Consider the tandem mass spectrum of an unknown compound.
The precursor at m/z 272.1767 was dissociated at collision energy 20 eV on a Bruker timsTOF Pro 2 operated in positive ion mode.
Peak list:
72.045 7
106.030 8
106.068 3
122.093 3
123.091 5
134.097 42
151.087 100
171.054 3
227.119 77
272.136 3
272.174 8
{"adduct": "[M+H]+", "neutral_mass": "271.1685", "neutral_losses": "C2H7N (dimethylamine or ethylamine) to 227.119", "formula": "C16H21N3O", "smiles": "CCN(Cc1ccc(C(=O)N(C)C)[nH]1)c1ccccc1"}
